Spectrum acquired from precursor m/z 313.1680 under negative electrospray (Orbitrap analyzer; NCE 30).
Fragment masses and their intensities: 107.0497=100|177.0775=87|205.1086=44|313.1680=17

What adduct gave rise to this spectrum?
[M-H]-
exact_mass_neutral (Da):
314.1743
Formula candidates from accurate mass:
C11H28Cl2N6 (+0.1 ppm), C14H23FN4O3 (-0.5 ppm), C17H22N4O2 (+3.2 ppm), C17H30OS2 (+4.7 ppm); 13 CHNOPSFCl formulas within 5 ppm
Chemical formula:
C17H22N4O2
Q: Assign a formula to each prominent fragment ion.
205.1086 C10H13N4O-; 177.0775 C8H9N4O-; 107.0497 C7H7O-
Suggested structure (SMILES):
Cc1cccc(OCCC(=O)Nc2cn[nH]c2C2CCNC2)c1
